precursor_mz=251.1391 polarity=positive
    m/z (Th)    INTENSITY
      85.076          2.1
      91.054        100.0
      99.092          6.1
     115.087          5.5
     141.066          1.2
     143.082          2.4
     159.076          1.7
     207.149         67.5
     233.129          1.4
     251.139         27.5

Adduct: [M+H]+
Candidate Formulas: C13H18N2O3 (+0.3 ppm), C8H19ClN6O (+3.7 ppm), C7H19N6O2P (+4.4 ppm); 5 CHNOPSFCl formulas within 5 ppm
Formula: C13H18N2O3
Fragments: 207.149 C12H19N2O+, 115.087 C5H11N2O+, 99.092 C5H11N2+, 91.054 C7H7+
Diagnostic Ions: 91.054 = benzyl/tropylium
Groups: alcohol; secondary amine; carbamate; benzene ring; piperazine
Smiles: O=C(OCc1ccccc1)N1CCNCC1CO
Instrument: Orbitrap ID-X
Collision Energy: NCE 15
